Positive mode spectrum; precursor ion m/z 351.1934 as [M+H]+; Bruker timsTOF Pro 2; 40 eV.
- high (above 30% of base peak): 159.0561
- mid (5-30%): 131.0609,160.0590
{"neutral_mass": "350.1855", "formula": "C19H22N6O", "precursor_ion": "C19H23N6O+", "fragments": "159.0561 C9H7N2O+, 131.0609 C8H7N2+", "smiles": "Cn1cnc2cc(C(=O)N3CCCC(c4n[nH]c(C5CC5)n4)C3)ccc21", "name": "5-[3-(5-cyclopropyl-1H-1,2,4-triazol-3-yl)piperidine-1-carbonyl]-1-methyl-1H-1,3-benzodiazole"}
